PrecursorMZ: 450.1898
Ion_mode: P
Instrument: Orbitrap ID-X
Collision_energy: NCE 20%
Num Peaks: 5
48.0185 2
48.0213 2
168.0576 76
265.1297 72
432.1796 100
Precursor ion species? [M+H]+. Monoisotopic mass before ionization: 449.1830. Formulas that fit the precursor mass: C21H28ClN5O4 (-1.0 ppm), C18H28F5NO6 (-2.6 ppm), C18H27F3N5O3P (+4.8 ppm); 86 CHNOPSFCl formulas within 5 ppm. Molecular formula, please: C21H28ClN5O4. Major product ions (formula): 432.1796 C21H27ClN5O3+, 265.1297 C12H17N4O3+, 168.0576 C9H11ClN+. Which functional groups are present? amide, alcohol, urea, benzene ring, morpholine, pyrazole, aryl chloride. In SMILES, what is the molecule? CC1CN(C(=O)Cn2cc(NC(=O)NCC(C)(O)c3cccc(Cl)c3)cn2)CC(C)O1.
